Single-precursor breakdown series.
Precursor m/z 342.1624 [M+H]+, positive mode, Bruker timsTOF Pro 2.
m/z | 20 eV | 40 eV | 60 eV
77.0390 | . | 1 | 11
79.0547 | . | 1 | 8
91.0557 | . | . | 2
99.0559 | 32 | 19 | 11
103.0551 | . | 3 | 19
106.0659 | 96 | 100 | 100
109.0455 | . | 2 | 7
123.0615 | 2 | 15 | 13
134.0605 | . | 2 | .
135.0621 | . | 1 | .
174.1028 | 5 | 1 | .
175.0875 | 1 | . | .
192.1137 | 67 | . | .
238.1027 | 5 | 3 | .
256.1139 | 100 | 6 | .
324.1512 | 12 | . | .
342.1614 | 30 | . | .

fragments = 324.1512 C19H19FN3O+; 256.1139 C16H15FNO+; 123.0615 C8H8F+; 99.0559 C4H7N2O+; 77.0390 C6H5+
formula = C19H20FN3O2
smiles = N(C(=O)CCc1cccc(F)c1)c1ccccc1CN1CCNC1=O
